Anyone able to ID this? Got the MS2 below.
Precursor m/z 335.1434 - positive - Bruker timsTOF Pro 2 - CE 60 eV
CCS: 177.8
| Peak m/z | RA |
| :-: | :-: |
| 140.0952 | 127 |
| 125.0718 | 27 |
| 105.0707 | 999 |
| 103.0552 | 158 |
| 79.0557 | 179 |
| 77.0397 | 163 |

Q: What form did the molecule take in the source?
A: [M+H]+
Q: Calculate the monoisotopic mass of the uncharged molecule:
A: 334.1351
Q: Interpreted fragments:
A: 140.0952 C7H12N2O+, 105.0707 C8H9+, 103.0552 C8H7+, 79.0557 C6H7+, 77.0397 C6H5+
Q: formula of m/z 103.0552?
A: C8H7+
Q: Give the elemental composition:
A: C17H22N2O3S
Q: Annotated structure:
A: Cc1ccc(CS(=O)CC(=O)Nc2cc(C(C)(C)C)no2)cc1
